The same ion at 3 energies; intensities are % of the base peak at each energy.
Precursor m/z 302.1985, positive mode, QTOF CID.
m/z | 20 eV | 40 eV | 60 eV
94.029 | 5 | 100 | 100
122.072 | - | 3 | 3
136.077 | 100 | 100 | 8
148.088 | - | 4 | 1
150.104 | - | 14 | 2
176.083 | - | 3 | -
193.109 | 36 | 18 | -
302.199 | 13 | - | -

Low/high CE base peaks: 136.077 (C8H10NO+) / 94.029 (C5H4NO+).
Question: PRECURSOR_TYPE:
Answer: [M+H]+
Question: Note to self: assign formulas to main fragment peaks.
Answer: 193.109 C9H13N4O+, 150.104 C8H12N3+, 136.077 C8H10NO+, 94.029 C5H4NO+
Question: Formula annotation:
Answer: C16H23N5O
Question: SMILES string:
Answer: Cc1nc(C2CCCCN2C(=O)c2cccn2C(C)C)n[nH]1
